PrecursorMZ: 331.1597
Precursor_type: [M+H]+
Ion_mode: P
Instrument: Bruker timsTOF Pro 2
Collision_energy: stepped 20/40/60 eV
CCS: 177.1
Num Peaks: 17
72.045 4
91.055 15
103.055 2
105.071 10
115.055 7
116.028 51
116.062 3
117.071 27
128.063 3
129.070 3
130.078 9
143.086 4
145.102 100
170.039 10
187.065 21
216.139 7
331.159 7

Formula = C17H22N4OS
Smiles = Cc1nnc(SCCC(=O)NC2CCCCc3ccccc32)[nH]1
